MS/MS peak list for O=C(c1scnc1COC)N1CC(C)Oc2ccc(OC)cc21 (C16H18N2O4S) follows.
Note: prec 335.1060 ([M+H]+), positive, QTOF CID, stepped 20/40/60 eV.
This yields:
high: 303.080 | mid: 98.007 / 126.001 / 156.012 / 177.079 / 188.018 / 217.032 / 218.025 / 246.025 / 247.037 / 248.057 / 259.054 / 260.062 / 271.054 / 275.085
